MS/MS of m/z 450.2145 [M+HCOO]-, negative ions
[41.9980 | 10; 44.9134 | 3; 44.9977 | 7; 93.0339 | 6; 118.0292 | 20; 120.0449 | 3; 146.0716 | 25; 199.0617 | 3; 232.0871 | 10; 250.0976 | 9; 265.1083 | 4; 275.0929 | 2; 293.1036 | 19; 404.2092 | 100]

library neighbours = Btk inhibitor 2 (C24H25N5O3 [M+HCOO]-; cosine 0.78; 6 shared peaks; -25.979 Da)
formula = C23H27N5O2
fragments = 404.2092 C23H26N5O2-; 293.1036 C16H13N4O2-; 250.0976 C15H12N3O-; 118.0292 C7H4NO-; 41.9980 CNO-
neutral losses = CH2O2 (formic acid from the adduct) to 404.2092
groups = amide; tertiary amine; benzene ring; pyridine; piperidine; pyrazole
smiles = Cc1cc(C(=O)NC2CC3(CCN(C)CC3)Oc3ccccc32)c2c(C)[nH]nc2n1
instrument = Orbitrap ID-X
collision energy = merged NCE 15/20/60
